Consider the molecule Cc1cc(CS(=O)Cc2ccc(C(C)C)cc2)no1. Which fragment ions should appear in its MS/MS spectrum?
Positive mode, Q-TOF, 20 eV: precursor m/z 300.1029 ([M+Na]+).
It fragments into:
**large [above 30% of base peak]** 167.002 [C5H6NNaO2S+], 300.103 [C15H19NNaO2S+]
**medium [5-30%]** 168.998, 204.062
**small [below 5%]** 119.035 [C5H6NNaO+]
CCS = 172.2
